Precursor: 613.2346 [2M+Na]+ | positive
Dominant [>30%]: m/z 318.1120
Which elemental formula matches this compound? C15H18FNO4
MS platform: Bruker timsTOF Pro 2
Collision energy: 20 eV
CCS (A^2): 246.9
